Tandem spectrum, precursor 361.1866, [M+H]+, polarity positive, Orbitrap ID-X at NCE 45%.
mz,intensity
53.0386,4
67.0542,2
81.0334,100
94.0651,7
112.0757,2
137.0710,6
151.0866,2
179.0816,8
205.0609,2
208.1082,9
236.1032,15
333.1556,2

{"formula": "C18H24N4O4", "precursor_ion": "C18H25N4O4+", "fragments": "236.1032 C11H14N3O3+; 208.1082 C10H14N3O2+; 179.0816 C9H11N2O2+; 137.0710 C7H9N2O+; 94.0651 C6H8N+; 81.0334 C5H5O+; 53.0386 C4H5+", "smiles": "CCn1c(N2CCCC(C(=O)NCc3ccco3)C2)cc(=O)n(C)c1=O", "name": "1-(3-ETHYL-1-METHYL-2,6-DIOXO-1,2,3,6-TETRAHYDROPYRIMIDIN-4-YL)-N-[(FURAN-2-YL)METHYL]PIPERIDINE-3-CARBOXAMIDE"}
